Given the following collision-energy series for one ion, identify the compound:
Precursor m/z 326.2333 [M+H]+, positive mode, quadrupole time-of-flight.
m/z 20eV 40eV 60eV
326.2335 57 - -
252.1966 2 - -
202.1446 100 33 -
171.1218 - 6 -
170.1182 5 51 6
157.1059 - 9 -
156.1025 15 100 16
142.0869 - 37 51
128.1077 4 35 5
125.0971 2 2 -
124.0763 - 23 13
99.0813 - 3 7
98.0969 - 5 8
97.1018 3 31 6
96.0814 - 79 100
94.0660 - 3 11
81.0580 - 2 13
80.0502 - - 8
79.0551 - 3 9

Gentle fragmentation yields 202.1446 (C10H20NO3+) as the main ion, while stronger fragmentation makes 96.0814 (C6H10N+) the main ion.
1. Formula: C18H31NO4
2. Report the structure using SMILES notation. C(C)OC(=O)C1(COC)CCN(C(=O)CC2CCCCC2)CC1
3. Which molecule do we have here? ethyl 1-(2-cyclohexylacetyl)-4-(methoxymethyl)piperidine-4-carboxylate
